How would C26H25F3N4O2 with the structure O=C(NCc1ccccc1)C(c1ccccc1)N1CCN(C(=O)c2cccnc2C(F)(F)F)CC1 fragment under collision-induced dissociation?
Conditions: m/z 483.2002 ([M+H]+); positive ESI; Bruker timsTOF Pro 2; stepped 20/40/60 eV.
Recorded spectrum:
mz,intensity,formula
483.201,100,C26H26F3N4O2+
348.133,92,C18H17F3N3O+
244.074,6,
243.075,28,C11H10F3N2O+
196.113,18,
174.017,26,C7H3F3NO+
167.086,36,
91.055,22,
